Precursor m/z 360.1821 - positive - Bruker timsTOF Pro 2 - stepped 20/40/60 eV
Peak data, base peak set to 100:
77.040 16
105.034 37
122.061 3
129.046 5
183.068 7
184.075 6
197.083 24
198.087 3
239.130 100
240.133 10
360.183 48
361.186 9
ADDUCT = [M+H]+
NEUTRAL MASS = 359.1746
PRECURSOR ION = C21H22N5O+
FRAGMENTS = 239.130 C14H15N4+, 197.083 C11H9N4+, 183.068 C10H7N4+, 105.034 C7H5O+, 77.040 C6H5+
DIAGNOSTIC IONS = 105.034 = benzoyl, 77.040 = phenyl
FORMULA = C21H21N5O
RDBE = 14
GROUPS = amide; benzene ring; pyrimidine
SMILES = n1cn2nc(C(CC(C)C)NC(=O)c3ccccc3)nc2c2ccccc12
